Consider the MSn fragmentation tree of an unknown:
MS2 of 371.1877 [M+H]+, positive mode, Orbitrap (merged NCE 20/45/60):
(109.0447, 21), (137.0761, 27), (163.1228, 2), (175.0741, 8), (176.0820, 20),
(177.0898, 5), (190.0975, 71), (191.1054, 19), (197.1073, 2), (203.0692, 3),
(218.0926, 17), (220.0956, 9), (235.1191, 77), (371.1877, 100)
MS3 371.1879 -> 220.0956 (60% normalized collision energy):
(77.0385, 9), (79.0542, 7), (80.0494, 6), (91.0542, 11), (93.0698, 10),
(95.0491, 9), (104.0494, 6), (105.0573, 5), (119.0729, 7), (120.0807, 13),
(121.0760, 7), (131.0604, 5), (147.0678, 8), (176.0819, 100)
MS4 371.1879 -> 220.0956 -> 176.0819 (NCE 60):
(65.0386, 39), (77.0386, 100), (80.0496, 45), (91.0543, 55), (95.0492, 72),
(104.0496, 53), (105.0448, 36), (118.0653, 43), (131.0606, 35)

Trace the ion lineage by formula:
C20H24FN4O2+ -(C10H12F)-> C10H12N4O2+ -(CH2NO)-> C9H10N3O+
{"formula": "C20H23FN4O2", "smiles": "Cc1nc2c(c(C)c1CC(=O)NC(C)(C)c1ccc(F)cc1)c(=O)[nH]n2C"}
